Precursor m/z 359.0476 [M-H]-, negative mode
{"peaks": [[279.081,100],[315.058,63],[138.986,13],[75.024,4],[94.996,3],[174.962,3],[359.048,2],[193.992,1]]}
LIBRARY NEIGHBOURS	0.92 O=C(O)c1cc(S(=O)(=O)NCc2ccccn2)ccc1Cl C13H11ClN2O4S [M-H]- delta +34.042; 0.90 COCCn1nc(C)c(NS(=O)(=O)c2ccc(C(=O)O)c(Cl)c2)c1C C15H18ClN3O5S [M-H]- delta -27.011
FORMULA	C14H17ClN2O5S
NEUTRAL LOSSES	CO2 (carbon dioxide) to 315.058
GROUPS	carboxylic acid, amide, sulfonamide, benzene ring, piperidine, aryl chloride
SMILES	O=C(O)c1ccc(S(=O)(=O)NCC(=O)N2CCCCC2)cc1Cl
INSTRUMENT	Bruker timsTOF Pro 2
COLLISION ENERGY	stepped 20/40/60 eV
CCS	172.1
